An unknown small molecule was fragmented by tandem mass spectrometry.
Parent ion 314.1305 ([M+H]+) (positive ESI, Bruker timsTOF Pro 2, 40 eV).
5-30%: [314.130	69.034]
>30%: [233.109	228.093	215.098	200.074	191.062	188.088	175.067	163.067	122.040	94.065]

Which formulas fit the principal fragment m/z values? 233.109 C13H14FN2O+; 228.093 C13H11FN3+; 215.098 C13H12FN2+; 200.074 C12H9FN2+; 191.062 C10H8FN2O+; 175.067 C10H8FN2+; 163.067 C9H8FN2+; 94.065 C6H8N+. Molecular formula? C17H16FN3O2. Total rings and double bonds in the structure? 11. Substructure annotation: amide, benzene ring, pyrazole, aryl fluoride, alkyne. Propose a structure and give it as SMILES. C#CCNC(=O)C1CCOC1c1cnn(-c2ccccc2F)c1.
